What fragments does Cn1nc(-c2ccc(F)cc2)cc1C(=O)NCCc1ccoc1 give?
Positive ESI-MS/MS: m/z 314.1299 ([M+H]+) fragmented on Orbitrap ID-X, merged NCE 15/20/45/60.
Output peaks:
short [up to 5%]: m/z 56.013 65.039 109.045 135.048 136.056 148.056 150.071 175.067 176.075 189.082 220.088
medium [5 to 30%]: m/z 67.054 95.049 134.040 177.082 203.062 232.089
tall [over 30%]: m/z 314.130
